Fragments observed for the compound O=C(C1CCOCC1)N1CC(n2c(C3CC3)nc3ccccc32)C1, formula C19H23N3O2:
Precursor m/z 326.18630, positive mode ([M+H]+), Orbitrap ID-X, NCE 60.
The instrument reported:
mz,intensity,formula
230.12878,316,C13H16N3O+
215.10475,68,C12H13N3O+
185.10716,109,C12H13N2+
159.09138,296,C10H11N2+
91.05397,73,
85.06439,859,C5H9O+
69.06949,96,C5H9+
67.05384,598,C5H7+
57.06956,403,C4H9+
56.04918,999,C3H6N+
43.01766,204,C2H3O+
